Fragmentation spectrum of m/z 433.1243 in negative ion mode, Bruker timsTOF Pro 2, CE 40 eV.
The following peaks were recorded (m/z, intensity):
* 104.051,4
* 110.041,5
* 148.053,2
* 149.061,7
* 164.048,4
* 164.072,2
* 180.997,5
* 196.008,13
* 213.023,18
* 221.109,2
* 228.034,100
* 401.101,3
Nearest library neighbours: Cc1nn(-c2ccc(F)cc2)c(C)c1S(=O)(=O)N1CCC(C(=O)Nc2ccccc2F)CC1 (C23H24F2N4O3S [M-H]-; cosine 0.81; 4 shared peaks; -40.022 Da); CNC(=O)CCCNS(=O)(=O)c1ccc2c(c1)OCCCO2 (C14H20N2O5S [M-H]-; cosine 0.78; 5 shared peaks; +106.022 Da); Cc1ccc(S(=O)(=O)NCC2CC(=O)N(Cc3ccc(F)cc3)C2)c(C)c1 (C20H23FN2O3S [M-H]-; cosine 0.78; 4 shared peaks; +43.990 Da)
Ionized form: [M-H]-
What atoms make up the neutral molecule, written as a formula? C21H23FN2O5S
MS2 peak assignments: 228.034 C9H10NO4S-, 213.023 C9H9O4S-, 180.997 C8H5O3S-, 149.061 C9H9O2-, 110.041 C6H5FN-
Groups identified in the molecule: ester; amide; methoxy; sulfonamide; benzene ring; piperidine; aryl fluoride
Give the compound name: methyl 2-[4-({4-[(4-fluorophenyl)carbamoyl]piperidin-1-yl}sulfonyl)phenyl]acetate
Please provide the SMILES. COC(=O)Cc1ccc(S(=O)(=O)N2CCC(C(=O)Nc3ccc(F)cc3)CC2)cc1
